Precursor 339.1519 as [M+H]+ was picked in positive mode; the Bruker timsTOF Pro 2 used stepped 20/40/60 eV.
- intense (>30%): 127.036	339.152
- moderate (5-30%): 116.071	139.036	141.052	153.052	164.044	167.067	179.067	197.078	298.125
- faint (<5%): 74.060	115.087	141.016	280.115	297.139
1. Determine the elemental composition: C17H20F2N2O3
2. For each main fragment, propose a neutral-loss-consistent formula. 197.078 C11H11F2O+, 167.067 C10H9F2+, 127.036 C7H5F2+
3. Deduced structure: CC(=O)N1CC(NC(=O)C2(c3ccc(F)cc3F)CCOCC2)C1
